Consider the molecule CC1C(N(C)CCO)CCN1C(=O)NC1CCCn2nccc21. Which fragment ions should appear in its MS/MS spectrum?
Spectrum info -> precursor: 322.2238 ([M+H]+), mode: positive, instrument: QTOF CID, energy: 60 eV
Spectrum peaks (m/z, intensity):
<peaks>
	121.0769 : 100 [C7H9N2+]
	84.0815 : 26 [C5H10N+]
	94.0659 : 22 [C6H8N+]
	81.0453 : 14 [C4H5N2+]
	80.0502 : 5 [C5H6N+]
	106.0532 : 4 [C6H6N2+]
	77.0395 : 4
	104.0502 : 3 [C7H6N+]
	81.0573 : 3 [C5H7N+]
	82.0655 : 3 [C5H8N+]
	164.0826 : 2 [C8H10N3O+]
	98.0971 : 2 [C6H12N+]
</peaks>
Ion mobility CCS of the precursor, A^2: 179.2
